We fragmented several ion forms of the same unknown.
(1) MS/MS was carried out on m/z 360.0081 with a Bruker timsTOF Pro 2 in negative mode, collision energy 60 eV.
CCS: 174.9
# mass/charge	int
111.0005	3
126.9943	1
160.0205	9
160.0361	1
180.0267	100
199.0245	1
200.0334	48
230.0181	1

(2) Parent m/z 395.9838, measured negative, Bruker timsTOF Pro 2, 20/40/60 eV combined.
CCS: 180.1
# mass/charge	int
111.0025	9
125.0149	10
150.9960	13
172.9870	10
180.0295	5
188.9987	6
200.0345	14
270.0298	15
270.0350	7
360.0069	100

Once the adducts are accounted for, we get 361.0154 from 360.0081 as [M-H]-, 361.0144 from 395.9838 as [M+Cl]-.
What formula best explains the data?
C15H11ClF3NO2S
Peak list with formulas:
from the [M+Cl]- precursor, 360.0069 C15H10ClF3NO2S-
Assigned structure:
S(=O)(CC(=O)Nc1ccc(C(F)(F)F)cc1)c1ccc(Cl)cc1
